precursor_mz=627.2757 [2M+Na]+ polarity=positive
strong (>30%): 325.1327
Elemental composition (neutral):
C17H19FN2O2
Determine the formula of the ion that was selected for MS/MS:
C34H38F2N4NaO4+
Major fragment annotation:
325.1327 C17H19FN2NaO2+
Instrument:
Bruker timsTOF Pro 2
Collision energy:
20 eV
Collision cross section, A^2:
252.6
